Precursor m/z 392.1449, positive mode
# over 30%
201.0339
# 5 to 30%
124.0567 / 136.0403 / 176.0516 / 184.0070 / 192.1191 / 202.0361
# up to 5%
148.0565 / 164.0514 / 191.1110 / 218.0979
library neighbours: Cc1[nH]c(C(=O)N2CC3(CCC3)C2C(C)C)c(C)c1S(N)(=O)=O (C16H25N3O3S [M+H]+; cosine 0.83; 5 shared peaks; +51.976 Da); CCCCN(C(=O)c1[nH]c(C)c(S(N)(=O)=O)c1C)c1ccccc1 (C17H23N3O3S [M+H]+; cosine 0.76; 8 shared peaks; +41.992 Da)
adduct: [M+H]+
formula: C19H22FN3O3S
fragments: 192.1191 C12H15FN+, 184.0070 C7H6NO3S+, 176.0516 C10H7FNO+, 164.0514 C9H7FNO+, 148.0565 C9H7FN+, 124.0567 C7H7FN+
smiles: C1CCC2(C1)CN(C(=O)c1[nH]c(C)c(S(N)(=O)=O)c1C)c1c(F)cccc12
instrument: Bruker timsTOF Pro 2
collision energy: 40 eV
ccs: 191.3
